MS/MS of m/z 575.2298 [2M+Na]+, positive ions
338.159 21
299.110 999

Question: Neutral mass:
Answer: 276.1198
Question: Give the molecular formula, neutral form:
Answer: C11H15F3N4O
Question: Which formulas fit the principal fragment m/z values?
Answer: 299.110 C11H15F3N4NaO+
Question: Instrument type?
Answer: Bruker timsTOF Pro 2
Question: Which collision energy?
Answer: 20/40/60 eV combined
Question: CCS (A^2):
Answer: 238.9
